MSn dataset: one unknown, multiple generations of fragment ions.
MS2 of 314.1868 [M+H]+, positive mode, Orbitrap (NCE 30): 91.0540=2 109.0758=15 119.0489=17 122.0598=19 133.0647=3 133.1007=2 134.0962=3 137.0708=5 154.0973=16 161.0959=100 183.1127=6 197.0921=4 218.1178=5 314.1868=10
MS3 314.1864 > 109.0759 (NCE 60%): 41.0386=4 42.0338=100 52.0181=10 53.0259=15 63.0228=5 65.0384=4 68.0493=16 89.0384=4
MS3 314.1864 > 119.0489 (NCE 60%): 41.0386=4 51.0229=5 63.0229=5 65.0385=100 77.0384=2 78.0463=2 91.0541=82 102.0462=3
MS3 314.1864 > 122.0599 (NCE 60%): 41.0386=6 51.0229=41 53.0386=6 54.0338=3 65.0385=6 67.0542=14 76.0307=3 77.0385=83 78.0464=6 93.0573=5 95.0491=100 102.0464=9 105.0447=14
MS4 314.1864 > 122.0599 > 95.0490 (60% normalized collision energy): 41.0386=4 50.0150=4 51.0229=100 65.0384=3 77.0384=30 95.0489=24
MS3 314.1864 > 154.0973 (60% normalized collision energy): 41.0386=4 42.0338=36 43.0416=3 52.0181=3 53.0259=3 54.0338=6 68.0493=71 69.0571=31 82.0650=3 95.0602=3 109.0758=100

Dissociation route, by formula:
C18H24N3O2+ -(C12H15NO2)-> C6H9N2+
C18H24N3O2+ -(C10H17N3O)-> C8H7O+
C18H24N3O2+ -(C11H16N2O)-> C7H8NO+ -(CHN)-> C6H7O+
C18H24N3O2+ -(C11H12O)-> C7H12N3O+
formula	C18H23N3O2
smiles	c1(C)n[nH]c(C)c1CC(=O)NC1CC(C)(C)Oc2ccccc21
